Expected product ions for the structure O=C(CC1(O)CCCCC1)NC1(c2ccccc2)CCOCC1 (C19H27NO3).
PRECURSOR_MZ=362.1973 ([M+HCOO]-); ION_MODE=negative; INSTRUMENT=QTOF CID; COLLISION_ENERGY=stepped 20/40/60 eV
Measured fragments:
91.056 / 11 C7H7-,
218.119 / 71 C13H16NO2-,
316.192 / 100 C19H26NO3-
CCS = 185.7
